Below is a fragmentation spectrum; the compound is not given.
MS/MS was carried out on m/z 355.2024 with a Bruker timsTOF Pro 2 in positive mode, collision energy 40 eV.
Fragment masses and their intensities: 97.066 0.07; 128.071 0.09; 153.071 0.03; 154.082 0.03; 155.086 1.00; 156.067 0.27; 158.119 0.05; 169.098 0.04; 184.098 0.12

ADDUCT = [M+H]+
FORMULA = C21H26N2O3
SMILES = Cc1ccc(CNC(=O)N2CCOC3(CCOCC3)C2)c2ccccc12
